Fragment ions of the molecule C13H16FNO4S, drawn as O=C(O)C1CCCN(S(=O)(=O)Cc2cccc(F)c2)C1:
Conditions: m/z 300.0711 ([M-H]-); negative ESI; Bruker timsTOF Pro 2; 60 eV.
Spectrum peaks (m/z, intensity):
data <- data.frame(mz = c(63.9616, 64.9694, 75.0227, 78.9730, 79.9565, 88.0318, 91.9802, 95.0296, 109.0462, 116.0501, 128.0354, 128.0712, 129.0248, 129.0692),
  intensity = c(77, 18, 8, 3, 12, 3, 51, 13, 9, 3, 2, 100, 3, 4))
Collision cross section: 160.6
